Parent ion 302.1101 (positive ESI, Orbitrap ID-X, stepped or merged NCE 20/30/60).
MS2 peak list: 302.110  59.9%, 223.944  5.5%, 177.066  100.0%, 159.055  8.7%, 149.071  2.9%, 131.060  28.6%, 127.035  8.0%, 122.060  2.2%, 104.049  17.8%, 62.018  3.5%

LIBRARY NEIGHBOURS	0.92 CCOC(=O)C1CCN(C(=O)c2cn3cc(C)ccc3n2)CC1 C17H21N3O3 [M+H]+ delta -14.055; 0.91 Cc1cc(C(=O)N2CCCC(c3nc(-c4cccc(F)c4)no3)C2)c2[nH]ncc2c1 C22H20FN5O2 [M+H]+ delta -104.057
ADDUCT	[M+H]+
NEUTRAL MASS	301.1027
FORMULA	C16H13F2N3O
GROUPS	amide; benzene ring; pyridine; imidazole; aryl fluoride
SMILES	Cc1cccn2cc(C(=O)NCc3cc(F)cc(F)c3)nc12
NAME	N-[(3,5-DIFLUOROPHENYL)METHYL]-8-METHYLIMIDAZO[1,2-A]PYRIDINE-2-CARBOXAMIDE
